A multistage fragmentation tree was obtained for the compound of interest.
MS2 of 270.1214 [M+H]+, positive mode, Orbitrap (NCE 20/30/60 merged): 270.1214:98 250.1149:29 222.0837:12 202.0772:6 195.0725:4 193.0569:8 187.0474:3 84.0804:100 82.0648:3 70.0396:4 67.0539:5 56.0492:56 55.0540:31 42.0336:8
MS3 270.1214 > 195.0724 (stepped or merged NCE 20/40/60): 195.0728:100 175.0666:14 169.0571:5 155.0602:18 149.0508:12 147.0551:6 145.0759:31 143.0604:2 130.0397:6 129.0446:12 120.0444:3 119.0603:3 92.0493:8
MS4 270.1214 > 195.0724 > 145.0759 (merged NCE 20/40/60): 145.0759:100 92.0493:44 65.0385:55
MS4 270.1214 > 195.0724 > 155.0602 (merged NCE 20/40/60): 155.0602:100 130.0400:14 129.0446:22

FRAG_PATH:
C13H15F3N3+ -(C3H6FN)-> C10H9F2N2+ -(CF2)-> C9H9N2+
C13H15F3N3+ -(C3H6FN)-> C10H9F2N2+ -(F2H2)-> C10H7N2+
What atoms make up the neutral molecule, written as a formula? C13H14F3N3. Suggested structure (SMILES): FC(F)(F)c1nc2ccccc2n1C1CCNCC1.
